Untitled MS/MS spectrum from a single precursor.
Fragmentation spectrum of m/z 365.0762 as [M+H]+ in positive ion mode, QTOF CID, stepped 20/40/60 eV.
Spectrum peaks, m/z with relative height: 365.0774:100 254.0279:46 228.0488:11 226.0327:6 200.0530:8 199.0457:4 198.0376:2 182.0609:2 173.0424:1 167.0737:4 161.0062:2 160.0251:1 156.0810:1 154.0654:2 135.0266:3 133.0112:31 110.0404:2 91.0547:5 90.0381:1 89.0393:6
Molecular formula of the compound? C20H13FN2O2S
Write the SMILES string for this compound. O=C(Nc1ccccc1F)c1sc(-c2ccco2)nc1-c1ccccc1
Identified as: N-(2-fluorophenyl)-2-(furan-2-yl)-4-phenyl-1,3-thiazole-5-carboxamide
